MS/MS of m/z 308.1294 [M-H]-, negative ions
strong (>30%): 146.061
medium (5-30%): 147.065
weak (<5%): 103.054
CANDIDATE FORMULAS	C19H19NO3 (+0.6 ppm), C11H20F5NO3 (+1.1 ppm), C16H20FNO4 (-3.1 ppm), C14H20ClN5O (+3.4 ppm); 33 CHNOPSFCl formulas within 10 ppm
FORMULA	C19H19NO3
PRECURSOR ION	C19H18NO3-
SMILES	CC(CNC(=O)C1Cc2ccccc21)(C(=O)O)c1ccccc1
INSTRUMENT	Bruker timsTOF Pro 2
COLLISION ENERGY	20 eV
CCS	174.1
